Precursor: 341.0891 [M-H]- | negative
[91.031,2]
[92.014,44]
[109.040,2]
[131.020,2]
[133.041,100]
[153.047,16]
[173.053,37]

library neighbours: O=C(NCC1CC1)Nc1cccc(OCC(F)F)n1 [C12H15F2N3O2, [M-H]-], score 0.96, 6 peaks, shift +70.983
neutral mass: 342.0962
formula: C14H16F2N4O2S
smiles: CC(CNC(=O)Nc1cccc(OCC(F)F)n1)c1nccs1
name: 1-[6-(2,2-difluoroethoxy)pyridin-2-yl]-3-[2-(1,3-thiazol-2-yl)propyl]urea
instrument: Bruker timsTOF Pro 2
collision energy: 40 eV
ccs: 180.4
